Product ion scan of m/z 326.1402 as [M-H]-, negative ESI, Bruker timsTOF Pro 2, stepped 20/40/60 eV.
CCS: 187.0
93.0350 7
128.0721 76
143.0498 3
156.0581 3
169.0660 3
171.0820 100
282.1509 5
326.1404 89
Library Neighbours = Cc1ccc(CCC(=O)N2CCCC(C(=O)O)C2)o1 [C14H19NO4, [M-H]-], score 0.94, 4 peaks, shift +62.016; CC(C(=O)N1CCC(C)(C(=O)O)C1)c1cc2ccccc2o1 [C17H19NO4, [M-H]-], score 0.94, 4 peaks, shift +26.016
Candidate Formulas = C12H21N7O2S (-0.8 ppm), C19H21NO4 (+1.3 ppm), C17H18FN5O (-6.3 ppm); 40 CHNOPSFCl formulas within 10 ppm
Formula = C19H21NO4
Precursor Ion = C19H20NO4-
Fragments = 171.0820 C12H11O-; 128.0721 C6H10NO2-; 93.0350 C6H5O-
Smiles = N1(C(=O)CCc2ccc(-c3ccccc3)o2)CCC(C)(C(=O)O)C1
